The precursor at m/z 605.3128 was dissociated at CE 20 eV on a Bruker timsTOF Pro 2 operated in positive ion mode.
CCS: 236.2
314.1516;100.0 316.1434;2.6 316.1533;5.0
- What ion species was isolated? [2M+Na]+
- What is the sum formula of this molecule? C12H25N3O3S
- Ion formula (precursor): C24H50N6NaO6S2+
